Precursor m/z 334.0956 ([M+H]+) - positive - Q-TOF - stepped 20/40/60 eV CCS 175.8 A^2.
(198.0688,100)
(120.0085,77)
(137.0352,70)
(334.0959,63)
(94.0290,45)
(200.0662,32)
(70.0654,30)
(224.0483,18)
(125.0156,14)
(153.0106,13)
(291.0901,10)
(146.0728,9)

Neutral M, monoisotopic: 333.0880. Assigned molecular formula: C16H16ClN3O3. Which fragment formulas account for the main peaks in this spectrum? 198.0688 C10H13ClNO+, 137.0352 C6H5N2O2+, 120.0085 C6H2NO2+. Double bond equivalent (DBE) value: 10. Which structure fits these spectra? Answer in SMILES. NC(=O)c1c[nH]c(C(=O)N2CCC(Oc3cccc(Cl)c3)C2)c1. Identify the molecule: 5-[3-(3-chlorophenoxy)pyrrolidine-1-carbonyl]-1H-pyrrole-3-carboxamide.
